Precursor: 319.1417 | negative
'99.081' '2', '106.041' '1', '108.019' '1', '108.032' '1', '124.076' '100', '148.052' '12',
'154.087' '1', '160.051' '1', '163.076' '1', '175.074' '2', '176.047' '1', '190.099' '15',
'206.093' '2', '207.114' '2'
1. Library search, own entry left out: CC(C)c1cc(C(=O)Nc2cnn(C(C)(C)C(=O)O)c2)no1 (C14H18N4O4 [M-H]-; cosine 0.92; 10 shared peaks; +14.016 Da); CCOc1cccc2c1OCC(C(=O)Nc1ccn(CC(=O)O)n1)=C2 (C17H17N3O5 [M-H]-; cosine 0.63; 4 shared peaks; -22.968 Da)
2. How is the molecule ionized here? [M-H]-
3. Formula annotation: C15H20N4O4
4. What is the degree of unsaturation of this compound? 8
5. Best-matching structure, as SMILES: CC(C)(C)c1cc(C(=O)Nc2cnn(C(C)(C)C(=O)O)c2)no1
6. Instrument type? Bruker timsTOF Pro 2
7. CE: 40 eV
8. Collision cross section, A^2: 175.7
